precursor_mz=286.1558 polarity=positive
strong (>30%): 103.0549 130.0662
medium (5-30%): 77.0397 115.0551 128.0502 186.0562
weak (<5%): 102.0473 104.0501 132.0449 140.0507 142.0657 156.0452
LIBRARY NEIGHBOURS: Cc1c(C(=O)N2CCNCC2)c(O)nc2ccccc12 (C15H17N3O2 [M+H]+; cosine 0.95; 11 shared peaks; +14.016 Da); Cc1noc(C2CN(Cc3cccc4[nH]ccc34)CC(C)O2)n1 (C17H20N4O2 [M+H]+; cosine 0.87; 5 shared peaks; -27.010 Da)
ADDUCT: [M+H]+
FORMULA: C16H19N3O2
DIAGNOSTIC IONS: 77.0397 = phenyl
GROUPS: amide; primary amine; benzene ring; pyridine; piperidine
SMILES: Cc1c(C(=O)N2CCC(N)CC2)c(O)nc2ccccc12
INSTRUMENT: Bruker timsTOF Pro 2
COLLISION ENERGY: 60 eV
CCS: 166.1
